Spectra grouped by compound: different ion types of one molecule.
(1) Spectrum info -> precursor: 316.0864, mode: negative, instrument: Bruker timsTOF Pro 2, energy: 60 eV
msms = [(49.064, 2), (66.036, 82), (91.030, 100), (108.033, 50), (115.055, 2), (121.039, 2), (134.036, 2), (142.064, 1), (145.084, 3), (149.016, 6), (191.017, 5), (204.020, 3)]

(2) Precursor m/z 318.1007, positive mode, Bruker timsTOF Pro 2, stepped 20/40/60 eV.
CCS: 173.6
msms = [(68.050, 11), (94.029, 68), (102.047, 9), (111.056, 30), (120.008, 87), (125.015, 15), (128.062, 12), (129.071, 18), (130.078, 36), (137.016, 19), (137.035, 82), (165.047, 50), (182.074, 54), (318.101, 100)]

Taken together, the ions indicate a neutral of 317.0937 from 316.0864 as [M-H]-, 317.0934 from 318.1007 as [M+H]+.
formula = C16H16ClN3O2
fragments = from the [M+H]+ precursor, 182.074 C10H13ClN+; 165.047 C10H10Cl+; 137.035 C6H5N2O2+; 120.008 C6H2NO2+; 94.029 C5H4NO+
smiles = NC(=O)c1c[nH]c(C(=O)NCC2(c3cccc(Cl)c3)CC2)c1
